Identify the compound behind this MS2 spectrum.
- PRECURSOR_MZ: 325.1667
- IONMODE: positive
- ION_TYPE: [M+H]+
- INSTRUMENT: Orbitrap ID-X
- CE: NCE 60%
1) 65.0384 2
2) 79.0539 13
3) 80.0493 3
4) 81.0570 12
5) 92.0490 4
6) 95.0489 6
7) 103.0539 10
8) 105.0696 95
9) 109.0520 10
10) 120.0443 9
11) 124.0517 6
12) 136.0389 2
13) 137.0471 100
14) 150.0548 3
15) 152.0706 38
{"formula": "C18H20N4O2", "groups": "methoxy, benzene ring", "smiles": "COc1cc(CNn2cnnc2)ccc1OCCc1ccccc1", "name": "N-[3-methoxy-4-(2-phenylethoxy)benzyl]-4H-1,2,4-triazol-4-amine"}
